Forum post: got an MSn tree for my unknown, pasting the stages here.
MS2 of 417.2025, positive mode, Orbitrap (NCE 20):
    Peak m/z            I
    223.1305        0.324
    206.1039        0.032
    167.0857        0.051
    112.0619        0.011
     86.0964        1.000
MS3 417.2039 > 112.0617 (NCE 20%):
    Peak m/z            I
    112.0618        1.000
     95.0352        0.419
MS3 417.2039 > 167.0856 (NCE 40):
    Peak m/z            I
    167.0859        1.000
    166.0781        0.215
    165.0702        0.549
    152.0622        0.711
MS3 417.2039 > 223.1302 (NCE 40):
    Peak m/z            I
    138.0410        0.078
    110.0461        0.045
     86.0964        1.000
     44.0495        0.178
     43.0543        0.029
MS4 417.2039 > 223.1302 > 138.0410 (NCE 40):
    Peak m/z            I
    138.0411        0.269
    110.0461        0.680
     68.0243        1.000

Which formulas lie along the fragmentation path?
C23H25N6O2+ -(C10H14N6O2)-> C13H11+
C23H25N6O2+ -(C14H10O)-> C9H15N6O+ -(C5H11N)-> C4H4N5O+
Adduct	[M+H]+
Formula	C23H24N6O2
Smiles	CC(C)CC(NC(=O)Cc1ccc(-c2ccccc2)cc1)c1nc(-c2ncn[nH]2)no1
